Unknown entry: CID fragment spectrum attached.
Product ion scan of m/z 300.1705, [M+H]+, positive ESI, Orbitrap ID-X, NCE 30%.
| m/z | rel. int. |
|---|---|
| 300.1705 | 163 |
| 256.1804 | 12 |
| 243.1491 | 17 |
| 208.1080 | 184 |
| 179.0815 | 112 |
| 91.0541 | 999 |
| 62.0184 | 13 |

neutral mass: 299.1634
precursor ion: C17H22N3O2+
fragments: 208.1080 C10H14N3O2+, 179.0815 C9H11N2O2+, 91.0541 C7H7+
neutral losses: C7H8 (toluene) to 208.1080
diagnostic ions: 91.0541 = benzyl/tropylium
formula: C17H21N3O2
rdbe: 9
groups: aniline nitrogen; benzene ring; piperidine; pyrimidine
smiles: Cn1c(=O)cc(N2CCCCC2)n(Cc2ccccc2)c1=O
